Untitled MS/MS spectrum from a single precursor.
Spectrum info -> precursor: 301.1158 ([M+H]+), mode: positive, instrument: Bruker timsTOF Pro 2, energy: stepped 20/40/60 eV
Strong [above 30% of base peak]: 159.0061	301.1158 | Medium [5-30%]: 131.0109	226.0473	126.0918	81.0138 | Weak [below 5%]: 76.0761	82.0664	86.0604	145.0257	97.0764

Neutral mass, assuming [M+H]+: 301.1158 - 1.0073 = 300.1085 Da.
Formula: C14H15F3N2O2, -0.1 ppm, RDBE 7 (one of 44 candidates at 10 ppm).
Which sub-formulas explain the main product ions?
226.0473 C11H7F3NO+, loss of C3H9NO
159.0061 C7H2F3O+, loss of C7H14N2O
131.0109 C6H2F3+, loss of C8H14N2O2
126.0918 C7H12NO+, loss of C7H4F3NO
76.0761 C3H10NO+, loss of C11H6F3NO
The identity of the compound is CN1CCOC2CN(C(=O)c3c(F)ccc(F)c3F)CC21, formula C14H15F3N2O2.
Remember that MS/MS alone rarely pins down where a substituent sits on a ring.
